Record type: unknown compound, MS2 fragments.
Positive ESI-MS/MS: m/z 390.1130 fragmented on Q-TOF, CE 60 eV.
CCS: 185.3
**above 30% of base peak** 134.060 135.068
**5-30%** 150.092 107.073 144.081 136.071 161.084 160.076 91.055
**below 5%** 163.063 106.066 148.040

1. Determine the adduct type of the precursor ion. [M+H]+
2. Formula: C18H19N3O5S
3. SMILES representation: COc1ccc(C)cc1N1CC(C(=O)NCc2nc(C(=O)O)cs2)CC1=O
